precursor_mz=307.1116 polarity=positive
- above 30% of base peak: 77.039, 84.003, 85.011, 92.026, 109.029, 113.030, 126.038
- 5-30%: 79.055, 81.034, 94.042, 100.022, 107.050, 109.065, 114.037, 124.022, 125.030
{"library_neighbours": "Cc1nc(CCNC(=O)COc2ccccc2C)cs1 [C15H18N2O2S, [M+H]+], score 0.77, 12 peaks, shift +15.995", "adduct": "[M+H]+", "neutral_mass": "306.1038", "formula": "C15H18N2O3S", "precursor_ion": "C15H19N2O3S+", "rdbe": "8", "smiles": "COc1ccc(OCC(=O)NCCc2csc(C)n2)cc1", "instrument": "Bruker timsTOF Pro 2", "collision_energy": "60 eV", "ccs": "176.8"}
